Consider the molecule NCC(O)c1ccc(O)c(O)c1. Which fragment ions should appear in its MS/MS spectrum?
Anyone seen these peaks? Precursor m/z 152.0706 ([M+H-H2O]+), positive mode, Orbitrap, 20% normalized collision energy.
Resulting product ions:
| m/z | rel. int. |
|---|---|
| 44.049 | 5 |
| 74.060 | 3 |
| 79.054 | 4 |
| 106.065 | 21 |
| 107.049 | 96 |
| 109.028 | 10 |
| 134.060 | 26 |
| 135.044 | 88 |
| 152.070 | 100 |
